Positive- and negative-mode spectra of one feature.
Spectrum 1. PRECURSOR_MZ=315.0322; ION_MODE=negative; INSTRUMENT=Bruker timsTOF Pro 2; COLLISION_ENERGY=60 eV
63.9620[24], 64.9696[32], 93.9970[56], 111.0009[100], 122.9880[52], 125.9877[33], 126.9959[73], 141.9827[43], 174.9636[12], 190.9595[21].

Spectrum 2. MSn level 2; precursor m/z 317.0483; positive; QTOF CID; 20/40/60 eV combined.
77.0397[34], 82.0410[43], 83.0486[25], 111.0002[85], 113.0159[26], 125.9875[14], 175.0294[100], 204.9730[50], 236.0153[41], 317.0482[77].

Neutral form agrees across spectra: 316.0395 from 315.0322 as [M-H]-; 316.0410 from 317.0483 as [M+H]+.
FORMULA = C11H13ClN4O3S
FRAGMENTS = from the [M-H]- precursor, 126.9959 C6H4ClO-; 111.0009 C6H4Cl-; 93.9970 CH4NO2S-; 64.9696 HO2S-; 63.9620 O2S-
SMILES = COc1ccc(Cl)cc1S(=O)(=O)N(C)Cc1nnc[nH]1
NAME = 5-chloro-2-methoxy-N-methyl-N-[(4H-1,2,4-triazol-3-yl)methyl]benzene-1-sulfonamide
